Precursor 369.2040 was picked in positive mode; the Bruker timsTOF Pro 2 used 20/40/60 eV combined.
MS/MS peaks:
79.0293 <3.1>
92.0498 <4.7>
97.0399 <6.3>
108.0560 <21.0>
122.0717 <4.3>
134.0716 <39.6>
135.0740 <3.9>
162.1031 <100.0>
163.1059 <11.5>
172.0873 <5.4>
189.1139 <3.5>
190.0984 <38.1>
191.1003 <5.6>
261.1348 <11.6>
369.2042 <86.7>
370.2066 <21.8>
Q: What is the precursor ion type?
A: [M+H]+
Q: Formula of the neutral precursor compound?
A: C19H24N6O2
Q: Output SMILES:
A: c1ccc(CNC(=O)CCNC(=O)C2CCCN(c3ncccn3)C2)cn1
